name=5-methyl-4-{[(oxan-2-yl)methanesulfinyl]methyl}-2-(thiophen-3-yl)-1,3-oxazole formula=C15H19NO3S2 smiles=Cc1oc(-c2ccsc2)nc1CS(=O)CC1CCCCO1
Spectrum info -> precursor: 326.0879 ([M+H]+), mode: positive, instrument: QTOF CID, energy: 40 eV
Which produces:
w (<5%): 112.0023, 206.0985, 69.0332 [C4H5O+]
m (5-30%): 180.0298
s (>30%): 178.0328 [C9H8NOS+], 110.0061 [C5H4NS+]
Collision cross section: 173.3
